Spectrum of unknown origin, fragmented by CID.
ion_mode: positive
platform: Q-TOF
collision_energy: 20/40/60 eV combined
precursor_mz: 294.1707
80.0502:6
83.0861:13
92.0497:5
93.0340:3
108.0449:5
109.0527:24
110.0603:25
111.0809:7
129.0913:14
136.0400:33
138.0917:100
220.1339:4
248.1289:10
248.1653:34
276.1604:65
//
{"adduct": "[M+H]+", "formula": "C16H23NO4", "smiles": "c1cccc(OCC)c1NC(=O)CC(C)(C(=O)O)C(C)C"}
